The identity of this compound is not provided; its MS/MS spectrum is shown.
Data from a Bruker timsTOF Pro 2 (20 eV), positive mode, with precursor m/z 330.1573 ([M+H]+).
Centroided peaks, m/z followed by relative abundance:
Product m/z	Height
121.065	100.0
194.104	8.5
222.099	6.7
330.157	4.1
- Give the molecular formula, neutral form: C16H19N5O3
- What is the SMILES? COc1ccc(CN2CCC(NC(=O)c3cnn(C)n3)C2=O)cc1
